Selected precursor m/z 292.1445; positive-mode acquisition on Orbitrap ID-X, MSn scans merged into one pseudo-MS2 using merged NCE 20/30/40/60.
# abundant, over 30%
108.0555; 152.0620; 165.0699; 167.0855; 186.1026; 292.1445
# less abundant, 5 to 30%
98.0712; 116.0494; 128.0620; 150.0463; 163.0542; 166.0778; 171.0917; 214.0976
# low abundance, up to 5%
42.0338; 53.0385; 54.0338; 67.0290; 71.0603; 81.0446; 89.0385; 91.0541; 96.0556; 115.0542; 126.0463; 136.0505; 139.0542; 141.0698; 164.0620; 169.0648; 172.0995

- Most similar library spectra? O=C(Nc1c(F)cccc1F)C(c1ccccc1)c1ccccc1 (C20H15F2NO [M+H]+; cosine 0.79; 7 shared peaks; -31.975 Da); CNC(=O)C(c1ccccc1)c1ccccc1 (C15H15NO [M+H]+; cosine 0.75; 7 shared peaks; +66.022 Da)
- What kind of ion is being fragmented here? [M+H]+
- Possible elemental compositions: C18H17N3O (+0.2 ppm), C10H18F5N3O (+0.8 ppm), C8H15F2N9O (+1.6 ppm), C10H21N5O3S (+2.4 ppm), C13H17F4N3 (+4.7 ppm); 9 CHNOPSFCl formulas within 5 ppm
- Candidate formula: C18H17N3O
- Ion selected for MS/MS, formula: C18H18N3O+
- Suggested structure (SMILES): Cn1cc(NC(=O)C(c2ccccc2)c2ccccc2)cn1
